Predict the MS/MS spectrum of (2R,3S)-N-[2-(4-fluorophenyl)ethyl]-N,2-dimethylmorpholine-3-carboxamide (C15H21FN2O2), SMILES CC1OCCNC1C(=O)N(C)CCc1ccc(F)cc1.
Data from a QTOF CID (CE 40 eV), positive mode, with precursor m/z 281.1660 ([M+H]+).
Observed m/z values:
Mass,I(rel)
72.082,3
80.051,3
82.066,13
100.077,100
103.055,11
123.062,50
154.104,7
